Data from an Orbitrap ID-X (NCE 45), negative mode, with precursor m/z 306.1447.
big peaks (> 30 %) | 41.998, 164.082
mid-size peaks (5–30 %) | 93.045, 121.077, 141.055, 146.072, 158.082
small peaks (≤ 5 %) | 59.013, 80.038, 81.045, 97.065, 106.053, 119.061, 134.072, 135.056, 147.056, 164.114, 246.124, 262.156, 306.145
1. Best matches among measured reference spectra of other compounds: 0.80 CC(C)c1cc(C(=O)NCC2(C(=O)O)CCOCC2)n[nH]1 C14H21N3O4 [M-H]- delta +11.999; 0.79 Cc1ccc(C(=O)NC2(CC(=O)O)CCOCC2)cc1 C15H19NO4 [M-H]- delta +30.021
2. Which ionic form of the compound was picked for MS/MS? [M-H]-
3. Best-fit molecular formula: C15H21N3O4
4. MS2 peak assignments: 164.082 C8H10N3O-; 158.082 C7H12NO3-; 146.072 C8H8N3-; 121.077 C7H9N2-; 41.998 CNO-
5. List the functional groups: carboxylic acid; amide; imidazole
6. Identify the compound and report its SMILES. c1ncn2c1CCC(C(=O)NC1(CC(=O)O)CCCOC1)C2
